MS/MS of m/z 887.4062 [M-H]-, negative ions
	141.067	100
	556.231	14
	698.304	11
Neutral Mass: 888.4134
Formula: C49H54F2N8O6
Precursor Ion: C49H53F2N8O6-
Fragments: 141.067 C6H9N2O2-
Rdbe: 26
Smiles: COC(=O)NC(C(=O)N1CC2(CC2)CC1c1ncc(-c2ccc3c(c2)C(F)(F)c2cc(-c4ccc5nc(C6C7CCC(C7)N6C(=O)C(NC(=O)OC)C(C)C)[nH]c5c4)ccc2-3)[nH]1)C(C)C
Name: Ledipasvir
Instrument: Orbitrap ID-X
Collision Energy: 60% (normalized)
